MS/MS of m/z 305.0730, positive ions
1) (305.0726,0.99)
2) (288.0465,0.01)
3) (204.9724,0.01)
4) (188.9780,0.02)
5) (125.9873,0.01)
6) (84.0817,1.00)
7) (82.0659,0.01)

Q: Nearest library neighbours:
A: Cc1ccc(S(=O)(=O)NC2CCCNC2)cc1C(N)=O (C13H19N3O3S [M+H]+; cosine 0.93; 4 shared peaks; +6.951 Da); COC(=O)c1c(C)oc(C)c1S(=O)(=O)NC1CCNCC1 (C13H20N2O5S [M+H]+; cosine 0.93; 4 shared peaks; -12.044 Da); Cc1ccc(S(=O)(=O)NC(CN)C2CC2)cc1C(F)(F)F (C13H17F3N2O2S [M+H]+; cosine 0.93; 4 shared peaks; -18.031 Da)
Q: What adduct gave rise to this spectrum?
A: [M+H]+
Q: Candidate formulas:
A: C8H18FN2O5PS (-0.3 ppm), C12H14ClF5O (+1.3 ppm), C12H17ClN2O3S (+2.9 ppm), C7H11F3N4O6 (+8.7 ppm); 69 CHNOPSFCl formulas within 10 ppm
Q: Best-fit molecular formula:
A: C12H17ClN2O3S
Q: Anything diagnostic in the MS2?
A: 84.0817 = tetrahydropyridinium (piperidine type)
Q: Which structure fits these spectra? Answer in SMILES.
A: COc1ccc(S(=O)(=O)NC2CCCNC2)cc1Cl
Q: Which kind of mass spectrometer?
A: Bruker timsTOF Pro 2
Q: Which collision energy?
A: stepped 20/40/60 eV
Q: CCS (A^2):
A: 171.9
